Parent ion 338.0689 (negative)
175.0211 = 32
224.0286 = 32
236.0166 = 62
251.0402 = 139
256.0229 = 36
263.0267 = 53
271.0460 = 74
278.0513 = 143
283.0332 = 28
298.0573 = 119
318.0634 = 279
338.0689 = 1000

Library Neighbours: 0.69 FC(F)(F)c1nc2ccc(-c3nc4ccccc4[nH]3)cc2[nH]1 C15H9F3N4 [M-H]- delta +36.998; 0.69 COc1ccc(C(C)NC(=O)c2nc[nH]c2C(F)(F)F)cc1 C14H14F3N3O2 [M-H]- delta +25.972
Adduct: [M-H]-
Formula: C14H12F3N5S
Fragments: 318.0634 C14H10F2N5S-; 298.0573 C14H9FN5S-; 278.0513 C14H8N5S-; 251.0402 C13H7N4S-; 175.0211 C8H5N3S-
Neutral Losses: FH (hydrogen fluoride) to 318.0634
Smiles: CCc1cc2c(NCc3ncc(C(F)(F)F)cn3)ncnc2s1
Instrument: Bruker timsTOF Pro 2
Collision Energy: 20/40/60 eV combined
Ccs: 176.3
